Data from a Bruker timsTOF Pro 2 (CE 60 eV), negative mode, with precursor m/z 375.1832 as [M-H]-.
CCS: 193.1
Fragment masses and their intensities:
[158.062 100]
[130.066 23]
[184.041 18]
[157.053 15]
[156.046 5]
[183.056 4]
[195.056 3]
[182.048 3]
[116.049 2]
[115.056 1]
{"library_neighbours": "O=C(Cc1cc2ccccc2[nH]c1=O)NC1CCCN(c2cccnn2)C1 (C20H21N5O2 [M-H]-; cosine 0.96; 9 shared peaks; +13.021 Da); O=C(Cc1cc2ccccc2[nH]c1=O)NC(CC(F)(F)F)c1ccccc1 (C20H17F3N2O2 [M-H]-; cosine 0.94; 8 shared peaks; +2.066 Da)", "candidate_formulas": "C22H24N4O2 (+1.5 ppm), C16H32ClF3N2S (-5.9 ppm), C13H31F2N4O2PS (+8.3 ppm), C11H30Cl2N8O2 (+9.6 ppm), C14H31F3N4S2 (-10.0 ppm); 71 CHNOPSFCl formulas within 10 ppm", "formula": "C22H24N4O2", "fragments": "184.041 C11H6NO2-, 158.062 C10H8NO-, 130.066 C9H8N-", "smiles": "O=C(Cc1cc2ccccc2[nH]c1=O)NCC1CCN(c2ccncc2)CC1", "name": "2-(2-oxo-1,2-dihydroquinolin-3-yl)-N-{[1-(pyridin-4-yl)piperidin-4-yl]methyl}acetamide"}
